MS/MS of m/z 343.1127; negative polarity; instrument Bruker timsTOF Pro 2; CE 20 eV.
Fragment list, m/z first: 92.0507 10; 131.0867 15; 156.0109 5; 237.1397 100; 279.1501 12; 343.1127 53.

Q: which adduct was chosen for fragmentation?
[M-H]-
Which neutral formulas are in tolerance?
C12H26Cl2N4OS (-1.3 ppm), C18H20N2O3S (+1.5 ppm), C16H22F2N2S2 (+2.1 ppm), C15H24N2O3S2 (-8.3 ppm), C14H24Cl2F2N2O (-9.9 ppm); 82 CHNOPSFCl formulas within 10 ppm
What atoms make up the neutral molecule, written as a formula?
C18H20N2O3S
Which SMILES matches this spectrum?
O=C(CS(=O)(=O)c1ccccn1)NCC1(c2ccccc2)CCC1
